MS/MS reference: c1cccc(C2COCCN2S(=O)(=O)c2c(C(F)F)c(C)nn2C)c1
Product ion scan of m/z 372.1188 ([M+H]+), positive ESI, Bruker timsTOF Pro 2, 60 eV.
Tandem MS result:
159.0739	100
131.0427	50 (C5H5F2N2+)
127.0675	46
104.0314	44
105.0393	42
147.0740	39 (C6H9F2N2+)
148.0880	17
97.0767	17 (C5H9N2+)
132.0626	16
121.0766	14
122.0847	12
145.0580	12 (C6H7F2N2+)
